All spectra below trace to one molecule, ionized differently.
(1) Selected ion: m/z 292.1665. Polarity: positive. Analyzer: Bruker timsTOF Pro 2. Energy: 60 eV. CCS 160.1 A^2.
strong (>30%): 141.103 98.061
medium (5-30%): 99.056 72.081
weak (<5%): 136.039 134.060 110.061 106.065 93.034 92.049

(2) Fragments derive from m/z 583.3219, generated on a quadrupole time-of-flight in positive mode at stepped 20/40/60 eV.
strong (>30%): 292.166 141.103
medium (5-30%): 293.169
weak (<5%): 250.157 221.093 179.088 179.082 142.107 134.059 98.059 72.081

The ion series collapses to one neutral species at 291.1592 from 292.1665 as [M+H]+, 291.1573 from 583.3219 as [2M+H]+.
formula	C15H21N3O3
fragments	from the [2M+H]+ precursor, 292.166 C15H22N3O3+, 141.103 C7H13N2O+, 98.059 C5H8NO+, 72.081 C4H10N+
smiles	CC(=O)Nc1cccc(OCCNC(=O)N2CCCC2)c1
